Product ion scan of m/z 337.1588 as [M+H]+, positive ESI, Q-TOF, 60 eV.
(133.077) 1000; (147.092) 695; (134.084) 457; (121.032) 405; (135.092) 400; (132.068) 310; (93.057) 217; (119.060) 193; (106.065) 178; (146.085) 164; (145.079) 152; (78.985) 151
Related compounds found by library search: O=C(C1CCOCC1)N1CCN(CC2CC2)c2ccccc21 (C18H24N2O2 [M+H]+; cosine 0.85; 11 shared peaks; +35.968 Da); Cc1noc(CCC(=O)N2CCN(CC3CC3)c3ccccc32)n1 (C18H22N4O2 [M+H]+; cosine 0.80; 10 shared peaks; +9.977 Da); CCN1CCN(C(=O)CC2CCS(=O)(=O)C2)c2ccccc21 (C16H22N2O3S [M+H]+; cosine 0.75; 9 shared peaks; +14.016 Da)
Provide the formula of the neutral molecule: C17H24N2O3S
Structural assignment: CS(=O)(=O)CCCC(=O)N1CCN(CC2CC2)c2ccccc21
